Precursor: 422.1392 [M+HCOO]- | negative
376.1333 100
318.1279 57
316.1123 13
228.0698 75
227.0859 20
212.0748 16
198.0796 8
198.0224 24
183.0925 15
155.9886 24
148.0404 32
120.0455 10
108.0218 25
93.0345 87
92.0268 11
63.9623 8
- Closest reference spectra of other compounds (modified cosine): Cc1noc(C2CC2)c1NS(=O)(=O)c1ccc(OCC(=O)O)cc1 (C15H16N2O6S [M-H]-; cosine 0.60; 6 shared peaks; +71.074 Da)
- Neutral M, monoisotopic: 377.1409
- Elemental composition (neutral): C18H23N3O4S
- Which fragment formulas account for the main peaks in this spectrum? 376.1333 C18H22N3O4S-, 318.1279 C16H20N3O2S-, 228.0698 C10H14NO3S-, 227.0859 C10H15N2O2S-, 198.0224 C8H8NO3S-, 155.9886 C6H4O3S-, 148.0404 C8H6NO2-, 93.0345 C6H5O-
- Anyone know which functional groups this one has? amide; sulfonamide; benzene ring; pyridine
- Can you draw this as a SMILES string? O=S(=O)(NC(C)CC)c1ccc(OCC(=O)NCc2ccncc2)cc1
- Which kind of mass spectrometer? Orbitrap ID-X, MSn scans merged into one pseudo-MS2
- Collision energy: stepped or merged NCE 15/20/40/60
